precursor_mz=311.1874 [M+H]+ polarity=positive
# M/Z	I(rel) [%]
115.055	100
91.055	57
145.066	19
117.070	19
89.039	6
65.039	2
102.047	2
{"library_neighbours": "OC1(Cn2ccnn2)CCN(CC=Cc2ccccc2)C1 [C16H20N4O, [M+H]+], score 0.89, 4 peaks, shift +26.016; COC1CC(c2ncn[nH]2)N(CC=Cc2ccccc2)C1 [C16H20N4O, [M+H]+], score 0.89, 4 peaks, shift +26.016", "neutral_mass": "310.1794", "candidate_formulas": "C18H22N4O (+2.5 ppm), C16H27N2O2P (-2.9 ppm), C8H20F2N10O (+3.7 ppm); 23 CHNOPSFCl formulas within 10 ppm", "formula": "C18H22N4O", "diagnostic_ions": "91.055 = benzyl/tropylium", "groups": "amide; benzene ring; piperidine", "name": "1-(3-cyclopropylbenzoyl)-4-[(4H-1,2,4-triazol-4-yl)methyl]piperidine", "smiles": "O=C(c1cccc(C2CC2)c1)N1CCC(Cn2cnnc2)CC1", "instrument": "Bruker timsTOF Pro 2", "collision_energy": "60 eV", "ccs": "180.7"}
